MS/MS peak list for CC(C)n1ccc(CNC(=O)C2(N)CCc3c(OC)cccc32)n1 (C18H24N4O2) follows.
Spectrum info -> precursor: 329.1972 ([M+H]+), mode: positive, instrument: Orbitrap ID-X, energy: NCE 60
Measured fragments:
81.0449 100 C4H5N2+
145.0655 16 C10H9O+
123.0921 15 C7H11N2+
115.0546 10 C9H7+
133.0654 10 C9H9O+
99.0556 4 C4H7N2O+
117.0703 2 C9H9+
225.1037 2
